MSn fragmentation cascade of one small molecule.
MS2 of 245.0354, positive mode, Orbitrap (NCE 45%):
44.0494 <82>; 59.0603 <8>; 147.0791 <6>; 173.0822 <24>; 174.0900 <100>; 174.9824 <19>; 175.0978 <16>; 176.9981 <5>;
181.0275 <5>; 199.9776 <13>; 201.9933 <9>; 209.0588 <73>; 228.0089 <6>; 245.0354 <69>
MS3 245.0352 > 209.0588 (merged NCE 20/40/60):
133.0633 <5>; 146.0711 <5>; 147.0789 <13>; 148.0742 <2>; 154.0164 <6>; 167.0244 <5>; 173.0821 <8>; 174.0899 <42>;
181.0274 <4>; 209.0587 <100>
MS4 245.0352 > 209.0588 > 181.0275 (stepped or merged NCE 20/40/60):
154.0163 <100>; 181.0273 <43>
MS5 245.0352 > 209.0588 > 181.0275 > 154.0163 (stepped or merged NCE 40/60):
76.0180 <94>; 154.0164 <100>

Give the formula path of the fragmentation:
C9H11Cl2N4+ -(ClH)-> C9H10ClN4+ -(C2H4)-> C7H6ClN4+ -(CHN)-> C6H5ClN3+
Q: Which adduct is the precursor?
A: [M+H]+
Q: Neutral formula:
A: C9H10Cl2N4
Q: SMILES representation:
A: Clc1cc(N)cc(Cl)c1NC1=NCCN1
Q: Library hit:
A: apraclonidine
